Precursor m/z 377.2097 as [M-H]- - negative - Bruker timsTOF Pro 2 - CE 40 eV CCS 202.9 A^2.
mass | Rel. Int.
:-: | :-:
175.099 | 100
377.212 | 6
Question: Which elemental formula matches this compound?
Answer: C21H26N6O
Question: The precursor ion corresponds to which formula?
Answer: C21H25N6O-
Question: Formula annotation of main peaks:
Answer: 175.099 C9H11N4-
Question: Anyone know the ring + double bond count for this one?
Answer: 12
Question: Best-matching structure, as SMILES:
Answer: CC(C)c1nnc2ccc(NC(=O)C3CCCCN3Cc3ccncc3)cn12
